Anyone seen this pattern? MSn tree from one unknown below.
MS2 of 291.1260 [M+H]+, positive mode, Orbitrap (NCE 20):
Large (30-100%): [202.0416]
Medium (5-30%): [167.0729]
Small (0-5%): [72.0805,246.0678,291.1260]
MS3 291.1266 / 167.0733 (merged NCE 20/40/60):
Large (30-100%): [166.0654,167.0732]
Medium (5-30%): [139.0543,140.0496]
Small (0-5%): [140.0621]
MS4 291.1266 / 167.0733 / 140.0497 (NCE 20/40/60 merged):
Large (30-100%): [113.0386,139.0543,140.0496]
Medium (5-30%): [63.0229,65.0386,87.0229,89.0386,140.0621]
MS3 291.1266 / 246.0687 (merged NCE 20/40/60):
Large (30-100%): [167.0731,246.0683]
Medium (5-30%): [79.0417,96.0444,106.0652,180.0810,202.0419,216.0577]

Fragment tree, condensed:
C16H20ClN2O+, minus C4H11ClNO gives C12H9N+, minus C2H3 gives C10H6N+
C16H20ClN2O+, minus C2H7N gives C14H13ClNO+
Suggest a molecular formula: C16H19ClN2O. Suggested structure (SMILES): CN(C)CCOC(c1ccc(Cl)cc1)c1ccccn1. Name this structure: carbinoxamine.
